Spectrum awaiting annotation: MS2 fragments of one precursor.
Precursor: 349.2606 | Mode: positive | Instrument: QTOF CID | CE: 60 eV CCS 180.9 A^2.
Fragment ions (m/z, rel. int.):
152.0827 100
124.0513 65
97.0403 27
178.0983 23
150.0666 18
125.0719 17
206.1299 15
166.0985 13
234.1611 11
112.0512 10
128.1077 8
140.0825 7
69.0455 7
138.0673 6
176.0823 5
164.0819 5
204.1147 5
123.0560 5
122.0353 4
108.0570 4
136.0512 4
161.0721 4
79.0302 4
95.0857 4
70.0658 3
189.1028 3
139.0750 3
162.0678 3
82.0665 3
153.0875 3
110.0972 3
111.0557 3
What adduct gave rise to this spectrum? [M+H]+. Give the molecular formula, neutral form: C19H32N4O2. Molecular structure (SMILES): CCn1ccnc(N2CCC(CCN3CC(C)OC(C)C3)CC2)c1=O.
